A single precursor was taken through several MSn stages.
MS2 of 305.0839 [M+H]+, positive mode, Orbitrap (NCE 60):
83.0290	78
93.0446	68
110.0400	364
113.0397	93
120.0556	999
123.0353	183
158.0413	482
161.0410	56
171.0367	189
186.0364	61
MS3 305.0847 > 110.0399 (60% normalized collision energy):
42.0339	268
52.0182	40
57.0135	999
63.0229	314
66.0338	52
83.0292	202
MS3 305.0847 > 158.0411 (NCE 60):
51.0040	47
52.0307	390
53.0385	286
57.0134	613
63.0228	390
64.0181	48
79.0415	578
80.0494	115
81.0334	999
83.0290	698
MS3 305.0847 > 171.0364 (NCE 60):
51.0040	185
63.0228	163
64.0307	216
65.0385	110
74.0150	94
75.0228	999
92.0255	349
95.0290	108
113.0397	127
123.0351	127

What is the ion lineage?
C14H11F2N4O2+ -(C8H6FN3O2)-> C6H5FN+
C14H11F2N4O2+ -(C7H5N3O)-> C7H6F2NO+
Question: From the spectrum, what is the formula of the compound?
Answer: C14H10F2N4O2
Question: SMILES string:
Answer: O=C(Nc1cccc(OC(F)F)c1)c1ccc2nccn2n1
